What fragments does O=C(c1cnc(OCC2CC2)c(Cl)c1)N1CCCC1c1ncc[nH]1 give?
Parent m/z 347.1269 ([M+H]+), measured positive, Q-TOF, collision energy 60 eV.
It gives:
strong (>30%): 72.985 106.053 [C6H6N2+] 121.076 [C7H9N2+] 127.990 [C5H3ClNO+] 155.986 [C6H3ClNO2+]
medium (5-30%): 81.045 [C4H5N2+] 82.053 [C4H6N2+] 99.995 [C4H3ClN+] 119.061 [C7H7N2+]
weak (<5%): 70.066 [C4H8N+] 80.051 [C5H6N+] 94.066 [C6H8N+]
